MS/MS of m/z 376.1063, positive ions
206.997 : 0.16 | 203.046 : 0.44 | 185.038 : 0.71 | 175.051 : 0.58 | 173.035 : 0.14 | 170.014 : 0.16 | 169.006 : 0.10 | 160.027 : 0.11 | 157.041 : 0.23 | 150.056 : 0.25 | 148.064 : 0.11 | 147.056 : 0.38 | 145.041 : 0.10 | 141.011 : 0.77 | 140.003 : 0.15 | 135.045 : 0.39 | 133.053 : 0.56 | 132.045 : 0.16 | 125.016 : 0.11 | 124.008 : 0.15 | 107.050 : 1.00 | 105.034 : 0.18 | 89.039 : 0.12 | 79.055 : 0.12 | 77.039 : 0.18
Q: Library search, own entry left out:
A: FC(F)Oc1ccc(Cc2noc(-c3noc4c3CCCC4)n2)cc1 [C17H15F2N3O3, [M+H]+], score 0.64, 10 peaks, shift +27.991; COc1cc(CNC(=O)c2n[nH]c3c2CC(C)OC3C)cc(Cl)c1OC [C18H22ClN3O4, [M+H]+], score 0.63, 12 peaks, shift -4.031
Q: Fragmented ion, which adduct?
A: [M+H]+
Q: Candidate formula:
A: C18H18ClN3O4
Q: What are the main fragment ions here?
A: 206.997 C9H4ClN2O2+, 203.046 C10H7N2O3+, 157.041 C8H10ClO+, 141.011 C7H6ClO+, 135.045 C8H7O2+, 107.050 C7H7O+, 105.034 C7H5O+, 77.039 C6H5+
Q: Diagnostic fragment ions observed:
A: 125.016 = chlorobenzyl, 107.050 = hydroxybenzyl, 77.039 = phenyl
Q: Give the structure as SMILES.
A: COc1ccc(Cc2noc(-c3noc4c3CCCC4)n2)c(Cl)c1OC
Q: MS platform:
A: Bruker timsTOF Pro 2
Q: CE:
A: 60 eV
Q: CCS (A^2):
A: 188.3
